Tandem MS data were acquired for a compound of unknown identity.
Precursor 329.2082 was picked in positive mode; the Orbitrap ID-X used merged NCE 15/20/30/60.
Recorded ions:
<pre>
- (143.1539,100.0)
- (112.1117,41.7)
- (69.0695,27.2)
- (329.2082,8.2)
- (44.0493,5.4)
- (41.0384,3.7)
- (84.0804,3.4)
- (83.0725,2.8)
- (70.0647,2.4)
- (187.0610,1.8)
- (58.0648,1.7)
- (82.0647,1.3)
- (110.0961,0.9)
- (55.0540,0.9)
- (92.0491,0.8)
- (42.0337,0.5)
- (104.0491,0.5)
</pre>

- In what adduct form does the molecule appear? [M+H]+
- Elemental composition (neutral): C17H24N6O
- Predicted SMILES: CC1CN(C)CCC1N(C)C(=O)Nc1cnn(-c2ccccc2)n1
- What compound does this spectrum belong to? 1-(1,3-dimethylpiperidin-4-yl)-1-methyl-3-(2-phenyl-2H-1,2,3-triazol-4-yl)urea
